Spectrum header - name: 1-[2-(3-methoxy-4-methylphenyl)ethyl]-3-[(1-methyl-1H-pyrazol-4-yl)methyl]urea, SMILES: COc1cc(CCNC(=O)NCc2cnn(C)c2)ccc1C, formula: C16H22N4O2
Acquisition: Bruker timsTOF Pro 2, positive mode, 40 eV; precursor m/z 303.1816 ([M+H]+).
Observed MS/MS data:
LARGE, >30% at m/z 95.0609 83.0613.
MEDIUM, 5-30% at m/z 149.0969 138.0668 119.0861.
SMALL, <5% at m/z 134.0731 91.0547 117.0704.
